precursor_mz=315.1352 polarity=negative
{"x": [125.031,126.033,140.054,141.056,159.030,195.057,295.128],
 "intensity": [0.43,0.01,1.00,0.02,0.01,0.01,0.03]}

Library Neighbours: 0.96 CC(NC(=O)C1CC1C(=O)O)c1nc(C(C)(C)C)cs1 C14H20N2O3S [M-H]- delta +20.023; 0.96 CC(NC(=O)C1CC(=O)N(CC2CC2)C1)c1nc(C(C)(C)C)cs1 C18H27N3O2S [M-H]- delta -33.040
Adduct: [M-H]-
Neutral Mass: 316.1421
Candidate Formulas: C15H22F2N2OS (+1.2 ppm), C15H17FN6O (-7.3 ppm), C12H26F2N2OS2 (-9.4 ppm); 47 CHNOPSFCl formulas within 10 ppm
Formula: C15H22F2N2OS
Neutral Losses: FH (hydrogen fluoride) to 295.128
Groups: amide; thiazole
Smiles: C(C)(C)(C)c1csc(CNC(=O)C2CCC(F)(F)CC2)n1
Name: N-[(4-tert-butyl-1,3-thiazol-2-yl)methyl]-4,4-difluorocyclohexane-1-carboxamide
Instrument: Bruker timsTOF Pro 2
Collision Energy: 40 eV
Ccs: 181.1
